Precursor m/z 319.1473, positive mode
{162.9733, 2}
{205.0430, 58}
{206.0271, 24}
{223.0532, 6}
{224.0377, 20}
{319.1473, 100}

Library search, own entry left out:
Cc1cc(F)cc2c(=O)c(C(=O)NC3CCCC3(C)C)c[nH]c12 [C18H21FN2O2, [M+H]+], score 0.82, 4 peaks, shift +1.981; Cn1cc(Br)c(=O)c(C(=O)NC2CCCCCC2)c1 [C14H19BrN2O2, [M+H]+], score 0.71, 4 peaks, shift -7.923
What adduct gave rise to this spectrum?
[M+H]+
Formula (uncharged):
C17H22N2O2S
Which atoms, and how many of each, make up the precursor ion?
C17H23N2O2S+
Write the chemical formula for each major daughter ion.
223.0532 C10H11N2O2S+, 206.0271 C10H8NO2S+, 205.0430 C10H9N2OS+
Assigned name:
N-CYCLOHEPTYL-2,5-DIMETHYL-4-OXO-4H,5H-THIENO[3,2-C]PYRIDINE-3-CARBOXAMIDE
Connectivity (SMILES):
C1CCCCC(NC(=O)c2c(C)sc3ccn(C)c(=O)c23)C1
Instrument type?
Orbitrap ID-X
Collision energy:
20% (normalized)
